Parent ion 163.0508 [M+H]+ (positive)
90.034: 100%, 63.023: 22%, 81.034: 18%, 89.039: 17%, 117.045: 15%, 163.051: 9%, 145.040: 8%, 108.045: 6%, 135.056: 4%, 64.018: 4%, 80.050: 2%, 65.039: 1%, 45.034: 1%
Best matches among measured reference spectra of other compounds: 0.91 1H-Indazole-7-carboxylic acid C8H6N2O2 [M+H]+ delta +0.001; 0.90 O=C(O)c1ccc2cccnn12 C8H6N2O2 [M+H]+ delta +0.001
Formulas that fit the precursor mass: C5H7FN2O3 (-3.4 ppm), C8H6N2O2 (+3.7 ppm)
Molecular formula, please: C8H6N2O2
Identify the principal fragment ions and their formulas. 145.040 C8H5N2O+, 135.056 C7H7N2O+, 117.045 C7H5N2+
Identify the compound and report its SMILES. O=C(O)c1n[nH]c2ccccc12
Q: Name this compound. Indazole-3-carboxylic acid
MS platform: Orbitrap ID-X
CE: NCE 60%
